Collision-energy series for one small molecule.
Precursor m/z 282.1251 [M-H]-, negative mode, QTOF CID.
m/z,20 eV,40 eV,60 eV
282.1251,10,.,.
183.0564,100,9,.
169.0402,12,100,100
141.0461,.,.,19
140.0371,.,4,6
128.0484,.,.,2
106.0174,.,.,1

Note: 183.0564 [C11H7N2O-] is the top peak at low CE, replaced by 169.0402 [C10H5N2O-] once the energy is high.
{"fragments": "183.0564 C11H7N2O-; 169.0402 C10H5N2O-; 141.0461 C9H5N2-", "formula": "C16H17N3O2", "smiles": "CC(C)CNC(=O)Cn1cc(C#N)c2ccccc2c1=O"}
